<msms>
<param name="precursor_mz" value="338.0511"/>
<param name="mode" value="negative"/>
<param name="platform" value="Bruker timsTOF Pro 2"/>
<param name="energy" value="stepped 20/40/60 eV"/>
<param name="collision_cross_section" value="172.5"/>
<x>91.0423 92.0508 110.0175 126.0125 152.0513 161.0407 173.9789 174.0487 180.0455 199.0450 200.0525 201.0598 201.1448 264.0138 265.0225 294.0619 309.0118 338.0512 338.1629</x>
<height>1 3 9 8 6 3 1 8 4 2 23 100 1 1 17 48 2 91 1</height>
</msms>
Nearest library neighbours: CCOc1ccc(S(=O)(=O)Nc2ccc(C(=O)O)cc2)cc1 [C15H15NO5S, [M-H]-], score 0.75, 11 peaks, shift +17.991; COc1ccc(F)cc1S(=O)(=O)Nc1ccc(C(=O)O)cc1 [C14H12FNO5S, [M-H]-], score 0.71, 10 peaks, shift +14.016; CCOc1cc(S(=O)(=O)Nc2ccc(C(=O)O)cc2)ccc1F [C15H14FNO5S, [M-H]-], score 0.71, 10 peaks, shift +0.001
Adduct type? [M-H]-
Which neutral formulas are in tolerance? C13H8F3N5O3 (+1.3 ppm), C15H14FNO5S (+2.1 ppm), C18H14ClN3S (-3.9 ppm), C16H7F2N5O2 (+4.7 ppm), C8H17ClF3N5S2 (+5.2 ppm); 99 CHNOPSFCl formulas within 10 ppm
Formula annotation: C15H14FNO5S
Q: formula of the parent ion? C15H13FNO5S-
Key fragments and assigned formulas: 294.0619 C14H13FNO3S-; 265.0225 C12H8FNO3S-; 110.0175 C6H3FO-
Known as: 2-(3-ethoxy-4-fluorobenzenesulfonamido)benzoic acid
Canonical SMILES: N(c1ccccc1C(=O)O)S(=O)(=O)c1ccc(F)c(OCC)c1
